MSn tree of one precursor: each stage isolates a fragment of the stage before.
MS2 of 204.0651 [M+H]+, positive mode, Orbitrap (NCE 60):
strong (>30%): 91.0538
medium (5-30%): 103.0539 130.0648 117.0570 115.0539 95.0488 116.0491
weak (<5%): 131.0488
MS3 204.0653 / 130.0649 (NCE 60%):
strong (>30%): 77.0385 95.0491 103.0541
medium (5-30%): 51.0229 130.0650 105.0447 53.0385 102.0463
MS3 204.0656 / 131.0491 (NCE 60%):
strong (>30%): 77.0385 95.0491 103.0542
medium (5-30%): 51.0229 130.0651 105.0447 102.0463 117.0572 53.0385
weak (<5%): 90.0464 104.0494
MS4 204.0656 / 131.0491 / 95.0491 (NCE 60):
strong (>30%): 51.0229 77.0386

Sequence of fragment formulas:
C11H10NO3+, minus C2H2O3 gives C9H8N+
FORMULA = C11H9NO3
SMILES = o1c(Cc2ccccc2)cnc1C(=O)O
